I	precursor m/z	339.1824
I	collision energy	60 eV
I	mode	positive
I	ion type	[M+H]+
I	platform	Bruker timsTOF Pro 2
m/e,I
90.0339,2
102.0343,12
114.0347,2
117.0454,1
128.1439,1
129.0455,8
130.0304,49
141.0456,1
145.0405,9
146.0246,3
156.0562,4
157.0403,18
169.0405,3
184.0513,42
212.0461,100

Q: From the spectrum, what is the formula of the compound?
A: C19H22N4O2
Q: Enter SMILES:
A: CC1CCCC(C)N(C(=O)c2c[nH]n3c2nc(=O)c2ccccc23)C1
Q: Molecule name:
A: 3-(2,6-dimethylazepane-1-carbonyl)-1H,5H-pyrazolo[1,5-a]quinazolin-5-one
